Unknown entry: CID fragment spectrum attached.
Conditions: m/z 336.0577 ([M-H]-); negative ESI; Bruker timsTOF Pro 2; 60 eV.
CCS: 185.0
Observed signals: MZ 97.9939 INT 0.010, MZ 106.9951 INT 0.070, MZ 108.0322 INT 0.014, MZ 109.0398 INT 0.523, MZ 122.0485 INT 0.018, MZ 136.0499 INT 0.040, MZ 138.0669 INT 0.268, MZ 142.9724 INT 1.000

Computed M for [M-H]-: 336.0577 + 1.0073 = 337.0650
formula_candidates=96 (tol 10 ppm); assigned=C15H16ClN3O2S; error=-0.6 ppm; rdbe=9
With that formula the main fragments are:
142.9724 C6H4ClS-, loss of C9H11N3O2
138.0669 C6H8N3O-, loss of C9H7ClOS
136.0499 C6H6N3O-, loss of C9H9ClOS
109.0398 C5H5N2O-, loss of C10H10ClNOS
106.9951 C6H3S-, loss of C9H12ClN3O2
Output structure Cc1cc(=O)[nH]c(CNC(=O)C(C)Sc2ccccc2Cl)n1, formula C15H16ClN3O2S.
